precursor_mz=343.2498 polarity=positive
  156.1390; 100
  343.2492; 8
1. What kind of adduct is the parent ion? [M+H]+
2. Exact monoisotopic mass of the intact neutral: 342.2420
3. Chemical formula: C20H30N4O
4. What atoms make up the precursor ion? C20H31N4O+
5. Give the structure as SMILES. Cc1nc2ccccc2nc1CN(C)CC1CCN(CC(C)O)CC1
6. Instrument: Bruker timsTOF Pro 2
7. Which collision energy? 20 eV
8. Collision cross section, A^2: 178.1
